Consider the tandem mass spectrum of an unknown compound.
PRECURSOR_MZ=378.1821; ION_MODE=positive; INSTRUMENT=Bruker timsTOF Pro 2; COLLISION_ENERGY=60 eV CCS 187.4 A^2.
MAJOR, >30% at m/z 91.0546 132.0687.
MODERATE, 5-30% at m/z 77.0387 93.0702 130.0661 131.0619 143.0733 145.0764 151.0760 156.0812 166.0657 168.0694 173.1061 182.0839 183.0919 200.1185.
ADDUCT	[M+H]+
FORMULA	C22H23N3O3
SMILES	COc1cccc(OC)c1CC(=O)Nc1c2c(nn1-c1ccccc1)CCC2
NAME	2-(2,6-dimethoxyphenyl)-N-{2-phenyl-2H,4H,5H,6H-cyclopenta[c]pyrazol-3-yl}acetamide
